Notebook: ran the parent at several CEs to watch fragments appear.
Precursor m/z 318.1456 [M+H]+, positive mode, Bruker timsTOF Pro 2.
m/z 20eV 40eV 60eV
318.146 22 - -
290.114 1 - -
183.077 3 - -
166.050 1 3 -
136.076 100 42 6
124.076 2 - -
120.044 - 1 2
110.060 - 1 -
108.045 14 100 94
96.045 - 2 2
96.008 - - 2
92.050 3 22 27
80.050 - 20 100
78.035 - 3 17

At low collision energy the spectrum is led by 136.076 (C8H10NO+); at high energy, 80.050 (C5H6N+) takes over.
formula	C16H19N3O4
smiles	CCOc1ncccc1CNC(=O)c1ncoc1C1CCCO1
